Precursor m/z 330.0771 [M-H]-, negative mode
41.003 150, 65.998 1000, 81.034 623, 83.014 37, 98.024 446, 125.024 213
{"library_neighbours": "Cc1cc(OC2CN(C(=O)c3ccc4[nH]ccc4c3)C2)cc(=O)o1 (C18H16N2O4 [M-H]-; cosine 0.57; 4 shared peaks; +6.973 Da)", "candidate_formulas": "C18H15F2NOS (+0.4 ppm), C12H17N3O6S (+1.7 ppm), C13H19ClN3O3P (-2.7 ppm), C17H14FNO5 (-3.7 ppm), C21H14FNS (+3.9 ppm); 38 CHNOPSFCl formulas within 5 ppm", "formula": "C17H14FNO5", "fragments": "125.024 C6H5O3-; 98.024 C4H4NO2-; 83.014 C4H3O2-; 81.034 C5H5O-; 65.998 C3NO-; 41.003 C2HO-", "smiles": "Fc1ccccc1C1C(C(=O)OC)=C(N)Oc2cc(C)oc(=O)c21", "instrument": "Orbitrap ID-X, MSn scans merged into one pseudo-MS2", "collision_energy": "merged NCE 15/20/40/60"}
